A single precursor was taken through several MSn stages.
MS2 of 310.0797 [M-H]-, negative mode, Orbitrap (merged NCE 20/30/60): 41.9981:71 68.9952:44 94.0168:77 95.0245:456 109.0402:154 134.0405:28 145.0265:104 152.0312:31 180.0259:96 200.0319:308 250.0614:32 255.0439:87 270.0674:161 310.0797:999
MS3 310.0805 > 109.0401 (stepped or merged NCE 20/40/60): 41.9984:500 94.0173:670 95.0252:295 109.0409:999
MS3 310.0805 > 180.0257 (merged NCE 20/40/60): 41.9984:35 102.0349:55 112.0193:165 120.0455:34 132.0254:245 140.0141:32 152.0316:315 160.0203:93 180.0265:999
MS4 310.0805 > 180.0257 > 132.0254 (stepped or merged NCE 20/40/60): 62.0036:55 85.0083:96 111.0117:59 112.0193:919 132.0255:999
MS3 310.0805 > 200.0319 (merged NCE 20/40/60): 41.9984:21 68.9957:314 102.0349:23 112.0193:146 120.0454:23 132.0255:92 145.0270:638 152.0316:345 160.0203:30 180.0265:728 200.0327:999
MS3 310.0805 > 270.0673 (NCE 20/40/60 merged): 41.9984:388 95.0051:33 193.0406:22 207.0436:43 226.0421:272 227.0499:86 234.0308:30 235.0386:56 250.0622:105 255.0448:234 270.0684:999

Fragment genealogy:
C14H11F3N3O2- -(C9H6F3NO)-> C5H5N2O-
C14H11F3N3O2- -(F2H2)-> C14H9FN3O2-
FORMULA: C14H12F3N3O2
SMILES: COc1ncc(C(=O)NCc2ccccc2C(F)(F)F)cn1
NAME: 2-METHOXY-N-{[2-(TRIFLUOROMETHYL)PHENYL]METHYL}PYRIMIDINE-5-CARBOXAMIDE
